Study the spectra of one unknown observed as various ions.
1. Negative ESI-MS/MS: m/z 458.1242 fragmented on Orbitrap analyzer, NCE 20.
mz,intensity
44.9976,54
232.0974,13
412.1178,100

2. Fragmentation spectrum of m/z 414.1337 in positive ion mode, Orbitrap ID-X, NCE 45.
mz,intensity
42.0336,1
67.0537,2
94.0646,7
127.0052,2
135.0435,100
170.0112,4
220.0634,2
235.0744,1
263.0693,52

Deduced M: 413.1260 from 458.1242 as [M+HCOO]-, 413.1264 from 414.1337 as [M+H]+.
Molecular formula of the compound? C20H20ClN5O3. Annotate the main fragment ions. from the [M+HCOO]- precursor, 412.1178 C20H19ClN5O3-; 44.9976 CHO2-. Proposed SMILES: O=C(NCc1ccc2c(c1)OCO2)C1CCCN(c2nnc3c(Cl)cccn23)C1. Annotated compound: N-[(2H-1,3-BENZODIOXOL-5-YL)METHYL]-1-{8-CHLORO-[1,2,4]TRIAZOLO[4,3-A]PYRIDIN-3-YL}PIPERIDINE-3-CARBOXAMIDE.
